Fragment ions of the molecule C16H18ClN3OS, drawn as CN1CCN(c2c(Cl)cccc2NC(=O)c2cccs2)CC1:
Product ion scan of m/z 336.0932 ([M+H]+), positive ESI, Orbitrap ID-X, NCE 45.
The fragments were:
- over 30%: 110.989
- 5 to 30%: 58.065, 111.055, 156.985
- up to 5%: 70.028, 70.065, 221.072
